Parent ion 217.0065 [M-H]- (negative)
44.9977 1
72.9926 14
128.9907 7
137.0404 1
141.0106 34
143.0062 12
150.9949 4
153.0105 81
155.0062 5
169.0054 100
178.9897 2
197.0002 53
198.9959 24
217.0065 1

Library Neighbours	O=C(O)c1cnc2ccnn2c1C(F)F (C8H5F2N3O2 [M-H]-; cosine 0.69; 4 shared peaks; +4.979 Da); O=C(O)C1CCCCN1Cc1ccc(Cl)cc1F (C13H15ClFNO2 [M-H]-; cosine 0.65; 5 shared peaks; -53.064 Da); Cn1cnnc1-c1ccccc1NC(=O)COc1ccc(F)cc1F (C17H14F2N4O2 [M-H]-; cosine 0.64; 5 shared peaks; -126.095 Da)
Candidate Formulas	C11H7O3P (+2.3 ppm), C7H10ClF3S (-2.8 ppm), C9H8ClFO3 (-3.8 ppm); 10 CHNOPSFCl formulas within 5 ppm
Formula	C9H8ClFO3
Precursor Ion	C9H7ClFO3-
Fragments	197.0002 C9H6ClO3-; 169.0054 C8H6ClO2-; 153.0105 C8H6ClO-; 128.9907 C6H3ClF-; 72.9926 C2HO3-
Smiles	O=C(O)C(O)Cc1c(F)cccc1Cl
Instrument	Orbitrap ID-X
Collision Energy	NCE 20
